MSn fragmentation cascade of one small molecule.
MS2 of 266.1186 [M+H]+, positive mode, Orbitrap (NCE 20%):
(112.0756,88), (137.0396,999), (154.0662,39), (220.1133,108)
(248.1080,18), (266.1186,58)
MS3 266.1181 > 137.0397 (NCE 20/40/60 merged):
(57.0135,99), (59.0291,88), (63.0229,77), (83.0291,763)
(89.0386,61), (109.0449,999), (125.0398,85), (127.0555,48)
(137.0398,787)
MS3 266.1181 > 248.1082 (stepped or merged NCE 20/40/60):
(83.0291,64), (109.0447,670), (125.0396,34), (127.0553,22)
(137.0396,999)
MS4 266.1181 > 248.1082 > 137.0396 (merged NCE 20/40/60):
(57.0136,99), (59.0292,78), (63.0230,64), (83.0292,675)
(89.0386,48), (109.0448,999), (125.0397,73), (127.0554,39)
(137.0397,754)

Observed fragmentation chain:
C14H17FNO3+ -(C6H11NO2)-> C8H6FO+
C14H17FNO3+ -(H2O)-> C14H15FNO2+ -(C6H9NO)-> C8H6FO+
1. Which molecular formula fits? C14H16FNO3
2. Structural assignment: O=C(O)C1CCC(NC(=O)c2cc(F)ccc2C)C1
